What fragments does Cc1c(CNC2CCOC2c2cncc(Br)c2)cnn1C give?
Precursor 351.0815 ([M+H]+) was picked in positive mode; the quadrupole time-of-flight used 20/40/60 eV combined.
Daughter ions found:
97.077/6 109.076/100 124.088/5 157.959/3 169.960/5 170.968/4 187.971/23 192.114/2 225.986/3 228.002/14 255.014/5 351.082/51
CCS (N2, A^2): 167.6
